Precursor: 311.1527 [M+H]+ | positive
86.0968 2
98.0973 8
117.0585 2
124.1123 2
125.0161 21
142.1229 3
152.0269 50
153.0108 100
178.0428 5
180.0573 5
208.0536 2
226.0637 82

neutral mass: 310.1448
formula: C16H23ClN2O2
fragments: 226.0637 C11H13ClNO2+, 153.0108 C8H6ClO+, 152.0269 C8H7ClN+, 125.0161 C7H6Cl+, 98.0973 C6H12N+
neutral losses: C5H11N (piperidine) to 226.0637
smiles: C(O)C(CN1CCCCC1)NC(=O)c1ccc(Cl)cc1C
instrument: Bruker timsTOF Pro 2
collision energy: 40 eV
ccs: 175.9
